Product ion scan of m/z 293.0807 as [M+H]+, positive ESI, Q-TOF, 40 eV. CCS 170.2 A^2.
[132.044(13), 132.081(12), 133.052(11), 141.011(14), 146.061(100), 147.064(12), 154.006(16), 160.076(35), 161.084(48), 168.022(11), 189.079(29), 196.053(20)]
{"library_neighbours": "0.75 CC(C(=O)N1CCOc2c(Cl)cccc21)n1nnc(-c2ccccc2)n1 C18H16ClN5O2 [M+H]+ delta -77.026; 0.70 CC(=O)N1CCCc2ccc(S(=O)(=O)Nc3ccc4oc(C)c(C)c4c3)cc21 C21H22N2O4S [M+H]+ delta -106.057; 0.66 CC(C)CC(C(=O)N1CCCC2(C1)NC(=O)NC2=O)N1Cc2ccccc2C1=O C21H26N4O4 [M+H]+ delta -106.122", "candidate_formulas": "C13H13ClN4O2 (+2.5 ppm), C8H18F2N2O3S2 (+2.5 ppm), C12H13N4O3P (+3.1 ppm), C10H19ClF2O3S (+7.8 ppm); 57 CHNOPSFCl formulas within 10 ppm", "formula": "C13H13ClN4O2", "smiles": "c1(Cl)cccc2c1OC(C)CN2C(=O)Cn1ccnn1", "name": "1-(8-chloro-2-methyl-3,4-dihydro-2H-1,4-benzoxazin-4-yl)-2-(1H-1,2,3-triazol-1-yl)ethan-1-one"}
